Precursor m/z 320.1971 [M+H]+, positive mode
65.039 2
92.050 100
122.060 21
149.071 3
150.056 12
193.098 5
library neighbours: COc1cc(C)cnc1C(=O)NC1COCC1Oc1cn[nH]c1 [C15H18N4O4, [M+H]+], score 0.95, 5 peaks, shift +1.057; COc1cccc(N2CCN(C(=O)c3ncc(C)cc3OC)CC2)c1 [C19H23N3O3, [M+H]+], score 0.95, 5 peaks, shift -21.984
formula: C17H25N3O3
fragments: 193.098 C10H13N2O2+, 150.056 C8H8NO2+, 149.071 C8H9N2O+, 122.060 C7H8NO+, 92.050 C6H6N+
name: 4-(3-methoxy-5-methylpyridine-2-carbonyl)-3-methyl-1-(2-methylpropyl)piperazin-2-one
smiles: COc1cc(C)cnc1C(=O)N1CCN(CC(C)C)C(=O)C1C
instrument: Bruker timsTOF Pro 2
collision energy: 40 eV
ccs: 179.2
